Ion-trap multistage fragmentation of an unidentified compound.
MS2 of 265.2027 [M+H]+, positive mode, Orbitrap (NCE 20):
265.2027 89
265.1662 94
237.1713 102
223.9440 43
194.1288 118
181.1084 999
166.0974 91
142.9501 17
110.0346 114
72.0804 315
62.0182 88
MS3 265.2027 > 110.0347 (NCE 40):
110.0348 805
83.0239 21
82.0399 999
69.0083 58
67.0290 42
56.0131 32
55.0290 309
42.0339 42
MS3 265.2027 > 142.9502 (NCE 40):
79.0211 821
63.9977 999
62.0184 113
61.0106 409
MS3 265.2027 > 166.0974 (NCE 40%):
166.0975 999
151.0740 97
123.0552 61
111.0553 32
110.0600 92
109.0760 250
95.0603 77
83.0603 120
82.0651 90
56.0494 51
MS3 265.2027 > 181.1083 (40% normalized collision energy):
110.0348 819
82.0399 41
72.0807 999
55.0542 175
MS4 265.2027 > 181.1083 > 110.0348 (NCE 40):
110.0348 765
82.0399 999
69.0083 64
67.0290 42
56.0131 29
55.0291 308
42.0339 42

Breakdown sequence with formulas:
C14H25N4O+ -(C10H21N)-> C4H4N3O+
C14H25N4O+ -(C6H12)-> C8H13N4O+ -(C4H9N)-> C4H4N3O+
Molecular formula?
C14H24N4O
Putative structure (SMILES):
CC(C)CC(C)n1nccc1NC(=O)N1CC(C)C1
